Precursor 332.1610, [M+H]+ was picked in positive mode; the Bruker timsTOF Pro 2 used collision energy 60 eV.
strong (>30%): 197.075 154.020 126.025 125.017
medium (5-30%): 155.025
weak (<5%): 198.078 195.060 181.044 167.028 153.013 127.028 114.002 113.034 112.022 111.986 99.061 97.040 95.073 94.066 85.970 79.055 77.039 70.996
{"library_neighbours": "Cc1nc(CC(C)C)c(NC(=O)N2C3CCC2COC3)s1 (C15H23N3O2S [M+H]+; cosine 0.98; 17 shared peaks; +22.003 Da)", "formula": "C15H23F2N3OS", "fragments": "197.075 C9H13N2OS+; 126.025 C5H6N2S+; 125.017 C5H5N2S+", "groups": "urea, thiazole", "smiles": "Cc1nc(CC(C)C)c(NC(=O)N2CCCC(F)(F)CC2)s1"}
